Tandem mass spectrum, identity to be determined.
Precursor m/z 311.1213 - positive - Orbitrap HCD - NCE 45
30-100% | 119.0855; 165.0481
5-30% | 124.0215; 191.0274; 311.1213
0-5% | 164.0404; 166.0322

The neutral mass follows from [M+H]+ as 311.1213 - 1.0073 = 310.1140 Da.
Candidate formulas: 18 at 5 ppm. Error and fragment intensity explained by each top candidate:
C18H18N2OS +0.1 ppm, 100%
C10H14N8O4 +0.7 ppm, 97%
C8H16F2N8OS +1.4 ppm, 100%
C15H19FN2O2S -3.6 ppm, 100%
C13H18F4N2S +4.3 ppm, 94%
Candidate C18H18N2OS preferred (+0.1 ppm, RDBE 11); candidates such as C8H16F2N8OS achieve the same coverage only with more heteroatom kinds.
Can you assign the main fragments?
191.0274 C9H7N2OS+, loss of C9H12
165.0481 C8H9N2S+, loss of C10H10O
164.0404 C8H8N2S+, loss of C10H11O
119.0855 C9H11+, loss of C9H8N2OS
The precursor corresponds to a C18H18N2OS species with structure Cc1ccc(CC(=O)Nc2ccc3sc(C)nc3c2)c(C)c1.
